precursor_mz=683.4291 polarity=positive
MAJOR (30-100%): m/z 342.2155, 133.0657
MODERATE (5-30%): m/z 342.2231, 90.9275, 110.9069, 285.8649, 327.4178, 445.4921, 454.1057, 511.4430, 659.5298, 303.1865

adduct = [2M+H]+
neutral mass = 341.2103
formula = C20H27N3O2
rdbe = 9
groups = urea; benzene ring; pyrrolidine
smiles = C1CC(c2cc(C)ccc2C)N(C(=O)NCc2cc(C(C)C)no2)C1
name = 2-(2,5-dimethylphenyl)-N-{[3-(propan-2-yl)-1,2-oxazol-5-yl]methyl}pyrrolidine-1-carboxamide
instrument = Bruker timsTOF Pro 2
collision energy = 40 eV
ccs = 249.9
